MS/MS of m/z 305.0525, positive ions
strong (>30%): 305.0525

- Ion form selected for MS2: [M+H]+
- Which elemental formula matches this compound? C13H12N4OS2
- Deduce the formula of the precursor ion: C13H13N4OS2+
- MS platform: Orbitrap ID-X
- CE: 20% (normalized)
